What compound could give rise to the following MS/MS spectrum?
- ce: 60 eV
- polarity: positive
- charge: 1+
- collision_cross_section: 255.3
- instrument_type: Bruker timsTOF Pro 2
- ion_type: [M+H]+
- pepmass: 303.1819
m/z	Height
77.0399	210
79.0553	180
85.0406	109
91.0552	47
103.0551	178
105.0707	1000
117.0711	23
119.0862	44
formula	C16H22N4O2
smiles	C(=O)(NCc1nc(C)no1)NCc1ccccc1CC(C)C
